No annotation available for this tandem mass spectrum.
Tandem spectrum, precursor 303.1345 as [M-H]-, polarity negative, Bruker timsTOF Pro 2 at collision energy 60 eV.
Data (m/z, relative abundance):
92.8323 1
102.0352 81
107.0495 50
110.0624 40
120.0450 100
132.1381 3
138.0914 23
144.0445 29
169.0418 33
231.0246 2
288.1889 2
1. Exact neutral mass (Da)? 304.1423
2. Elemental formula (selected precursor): C16H19N2O4-
3. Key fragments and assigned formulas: 120.0450 C7H6NO-, 107.0495 C7H7O-, 102.0352 C7H4N-
4. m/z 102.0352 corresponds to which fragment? C7H4N-
5. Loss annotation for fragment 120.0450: C9H13NO3
6. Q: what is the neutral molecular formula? C16H20N2O4
7. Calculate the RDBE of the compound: 8
8. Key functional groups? carboxylic acid, amide, benzene ring, piperidine
9. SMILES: C(=O)(O)CCC1CCCCN1C(=O)c1cccc(C(N)=O)c1
